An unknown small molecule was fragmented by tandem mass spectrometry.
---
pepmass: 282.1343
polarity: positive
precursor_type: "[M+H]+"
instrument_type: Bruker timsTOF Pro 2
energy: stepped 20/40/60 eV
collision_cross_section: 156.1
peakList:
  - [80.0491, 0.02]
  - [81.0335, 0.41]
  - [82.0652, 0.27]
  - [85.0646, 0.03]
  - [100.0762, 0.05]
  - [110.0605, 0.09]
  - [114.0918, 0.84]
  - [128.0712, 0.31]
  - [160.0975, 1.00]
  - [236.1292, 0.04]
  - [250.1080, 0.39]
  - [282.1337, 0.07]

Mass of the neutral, [M+H]+ basis: 282.1343 - 1.0073 = 281.1270 Da
Formula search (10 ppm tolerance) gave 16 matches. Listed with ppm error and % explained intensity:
C14H19NO5 +2.5 ppm, 99%
C9H20ClN5O3 +5.5 ppm, 83%
C8H20N5O4P +6.2 ppm, 98%
The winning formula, C14H19NO5, shows a +2.5 ppm deviation and RDBE 6.
Going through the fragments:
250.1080 C13H16NO4+, loss of methanol (CH4O)
160.0975 C7H14NO3+, loss of C7H6O2
128.0712 C6H10NO2+, loss of C8H10O3
114.0918 C6H12NO+, loss of C8H8O4
81.0335 C5H5O+, loss of C9H15NO4
The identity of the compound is COCC1(C(=O)O)CCCN1C(=O)CCc1ccco1, formula C14H19NO5.
The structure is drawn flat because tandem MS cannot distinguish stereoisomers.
